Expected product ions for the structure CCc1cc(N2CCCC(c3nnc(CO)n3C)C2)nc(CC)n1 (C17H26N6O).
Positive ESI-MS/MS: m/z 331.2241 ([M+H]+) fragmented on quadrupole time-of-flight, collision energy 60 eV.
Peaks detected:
  80.0495=8 "C5H6N+"
  94.0655=7
  108.0810=4
  121.0764=8 "C7H9N2+"
  122.0840=6 "C7H10N2+"
  135.0918=29 "C8H11N2+"
  137.1071=5 "C8H13N2+"
  150.1030=10 "C8H12N3+"
  164.1187=25 "C9H14N3+"
  178.1342=7 "C10H16N3+"
  180.1130=29 "C9H14N3O+"
  190.1342=39 "C11H16N3+"
  202.1334=11 "C12H16N3+"
  203.1408=4
  218.1649=8 "C13H20N3+"
  230.1520=18
  245.1762=100
CCS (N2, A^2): 181.6
